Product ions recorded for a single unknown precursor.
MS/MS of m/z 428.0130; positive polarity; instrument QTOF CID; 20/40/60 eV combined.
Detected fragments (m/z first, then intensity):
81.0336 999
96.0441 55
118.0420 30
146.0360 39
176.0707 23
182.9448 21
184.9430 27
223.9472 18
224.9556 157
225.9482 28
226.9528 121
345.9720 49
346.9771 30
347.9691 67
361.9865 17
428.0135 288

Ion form [M+H]+; neutral M computed as 428.0130 - 1.0073 = 427.0057.
Elemental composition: C20H14BrNO5, +0.4 ppm, RDBE 14.
Fragment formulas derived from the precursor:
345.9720 C15H9BrNO4+, loss of C5H6O
224.9556 C9H6BrO2+, loss of C11H9NO3
146.0360 C9H6O2+, loss of C11H9BrNO3
96.0441 C5H6NO+, loss of C15H9BrO4
81.0336 C5H5O+, loss of C15H10BrNO4
Confirmed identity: 6-bromo-N,N-bis[(furan-2-yl)methyl]-4-oxo-4H-chromene-2-carboxamide, C20H14BrNO5, O=C(c1cc(=O)c2cc(Br)ccc2o1)N(Cc1ccco1)Cc1ccco1
